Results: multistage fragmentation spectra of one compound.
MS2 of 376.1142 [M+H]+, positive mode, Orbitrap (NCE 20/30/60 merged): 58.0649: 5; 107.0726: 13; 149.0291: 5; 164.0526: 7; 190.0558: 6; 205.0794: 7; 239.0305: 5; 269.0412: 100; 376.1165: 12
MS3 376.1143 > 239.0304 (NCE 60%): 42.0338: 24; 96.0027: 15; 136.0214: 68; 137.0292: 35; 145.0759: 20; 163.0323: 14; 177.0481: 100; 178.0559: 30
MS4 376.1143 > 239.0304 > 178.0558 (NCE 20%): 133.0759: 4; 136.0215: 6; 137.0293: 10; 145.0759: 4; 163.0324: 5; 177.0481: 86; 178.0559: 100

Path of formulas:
C18H22N3O2S2+ -(C8H11NO)-> C10H11N2OS2+
Formula	C18H21N3O2S2
Name	4-(3,4-DIMETHYL-1H-PYRAZOL-5-YL)-2,5-DIMETHYL-N-(3-METHYLPHENYL)THIOPHENE-3-SULFONAMIDE
Smiles	Cc1cccc(NS(=O)(=O)c2c(C)sc(C)c2-c2n[nH]c(C)c2C)c1
